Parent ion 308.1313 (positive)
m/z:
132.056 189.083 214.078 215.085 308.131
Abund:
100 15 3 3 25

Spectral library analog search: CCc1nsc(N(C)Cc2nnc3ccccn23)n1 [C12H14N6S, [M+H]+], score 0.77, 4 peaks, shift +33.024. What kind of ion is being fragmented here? [M+H]+. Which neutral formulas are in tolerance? C17H14FN5 (+2.3 ppm), C8H20ClF2N5O3 (+5.7 ppm), C12H17N7OS (+8.1 ppm); 31 CHNOPSFCl formulas within 10 ppm. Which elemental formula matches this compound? C17H14FN5. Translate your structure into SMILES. CN(Cc1nnc2ccccn12)c1ccc2ccc(F)cc2n1. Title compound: 7-fluoro-N-methyl-N-({[1,2,4]triazolo[4,3-a]pyridin-3-yl}methyl)quinolin-2-amine. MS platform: Bruker timsTOF Pro 2. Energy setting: 20 eV. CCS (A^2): 167.9.
